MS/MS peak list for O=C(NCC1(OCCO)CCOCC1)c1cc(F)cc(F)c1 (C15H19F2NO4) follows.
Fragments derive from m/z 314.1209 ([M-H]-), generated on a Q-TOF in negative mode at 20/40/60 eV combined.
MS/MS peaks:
73.008	3
93.015	15
108.045	3
113.021	24
222.074	12
252.085	61
314.121	100
